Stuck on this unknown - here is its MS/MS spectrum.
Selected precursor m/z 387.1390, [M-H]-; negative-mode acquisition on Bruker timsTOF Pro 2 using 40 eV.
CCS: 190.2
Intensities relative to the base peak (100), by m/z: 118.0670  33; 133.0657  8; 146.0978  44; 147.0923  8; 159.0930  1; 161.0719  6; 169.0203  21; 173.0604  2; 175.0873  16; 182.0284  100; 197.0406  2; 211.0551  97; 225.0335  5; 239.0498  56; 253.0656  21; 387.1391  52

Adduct [M-H]- -> M = 387.1390 + 1.0073 = 388.1463 Da
Elemental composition C20H24N2O4S (+1.5 ppm, RDBE 10), picked from 125 formulas within 10 ppm.
Peak-by-peak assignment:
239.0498 C10H11N2O3S-, loss of C10H12O
182.0284 C8H8NO2S-, loss of C12H15NO2
169.0203 C7H7NO2S-, loss of C13H16NO2
146.0978 C10H12N-, loss of C10H11NO4S
118.0670 C8H8N-, loss of C12H15NO4S
Rough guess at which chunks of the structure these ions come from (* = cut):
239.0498 *C(=O)N(C)C(C)c1ccc(S(N)(=O)=O)cc1
182.0284 *C(C)c1ccc(S(N)(=O)=O)cc1
169.0203 *C(*)c1ccc(S(N)(=O)=O)cc1
Annotation: CC(c1ccc(S(N)(=O)=O)cc1)N(C)C(=O)COc1ccc2c(c1)CCC2, C20H24N2O4S
Isomers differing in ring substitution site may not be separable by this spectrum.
